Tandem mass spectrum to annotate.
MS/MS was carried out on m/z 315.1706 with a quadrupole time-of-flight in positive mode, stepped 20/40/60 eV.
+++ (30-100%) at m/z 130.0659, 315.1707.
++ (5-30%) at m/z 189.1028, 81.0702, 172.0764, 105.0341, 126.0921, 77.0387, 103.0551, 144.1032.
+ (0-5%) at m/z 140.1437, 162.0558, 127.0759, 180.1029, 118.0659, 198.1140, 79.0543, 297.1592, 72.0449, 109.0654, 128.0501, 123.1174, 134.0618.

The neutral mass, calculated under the [M+H]+ assumption, is 315.1706 - 1.0073 = 314.1633 Da.
36 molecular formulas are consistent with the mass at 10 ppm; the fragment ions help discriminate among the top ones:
C18H22N2O3 +0.9 ppm, 98%
C12H23N6O2P +4.2 ppm, 93%
C11H19FN8O2 +5.8 ppm, 93%
C14H18N8O +9.4 ppm, 89%
Fragment-based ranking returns C18H22N2O3; error = +0.9 ppm, RDBE = 9.
Which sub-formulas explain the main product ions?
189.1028 C11H13N2O+, loss of C7H10O2
172.0764 C11H10NO+, loss of C7H13NO2
144.1032 C7H14NO2+, loss of C11H9NO
140.1437 C9H18N+, loss of C9H5NO3
130.0659 C9H8N+, loss of C9H15NO3
126.0921 C7H12NO+, loss of C11H11NO2
105.0341 C7H5O+, loss of C11H18N2O2
81.0702 C6H9+, loss of C12H14N2O3
77.0387 C6H5+, loss of C12H18N2O3; phenyl
Matched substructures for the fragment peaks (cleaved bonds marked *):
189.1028 *NC(=O)CCn1ccc2ccccc21
172.0764 *C(=O)CCn1ccc2ccccc21
144.1032 *NC1CCC(C(=O)O)CC1
130.0659 *Cn1ccc2ccccc21
Conclusion: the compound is O=C(CCn1ccc2ccccc21)NC1CCC(C(=O)O)CC1, formula C18H22N2O3.
